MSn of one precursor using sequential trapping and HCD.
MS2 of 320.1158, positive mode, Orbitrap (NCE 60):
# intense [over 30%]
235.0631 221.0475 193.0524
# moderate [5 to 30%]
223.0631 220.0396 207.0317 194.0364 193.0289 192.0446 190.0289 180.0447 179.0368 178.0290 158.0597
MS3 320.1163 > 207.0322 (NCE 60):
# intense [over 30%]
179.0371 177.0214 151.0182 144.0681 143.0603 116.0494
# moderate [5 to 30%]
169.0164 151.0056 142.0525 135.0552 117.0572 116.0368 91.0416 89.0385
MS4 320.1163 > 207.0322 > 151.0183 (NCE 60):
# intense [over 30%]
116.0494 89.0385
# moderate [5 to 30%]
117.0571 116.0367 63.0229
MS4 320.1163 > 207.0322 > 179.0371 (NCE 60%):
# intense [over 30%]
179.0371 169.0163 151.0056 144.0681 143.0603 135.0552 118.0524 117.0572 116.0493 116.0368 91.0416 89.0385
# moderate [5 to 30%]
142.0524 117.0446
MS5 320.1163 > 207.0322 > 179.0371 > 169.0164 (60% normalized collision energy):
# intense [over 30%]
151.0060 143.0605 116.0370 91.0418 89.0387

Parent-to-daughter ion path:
C16H19ClN3O2+ -(C6H11NO)-> C10H8ClN2O+ -(C2H2NO)-> C8H6ClN+
C16H19ClN3O2+ -(C6H11NO)-> C10H8ClN2O+ -(CO)-> C9H8ClN2+
Adduct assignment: [M+H]+. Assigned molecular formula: C16H18ClN3O2. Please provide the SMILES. COc1ccc2ncc(Cl)c(N(C)CC(=O)NC3CC3)c2c1.
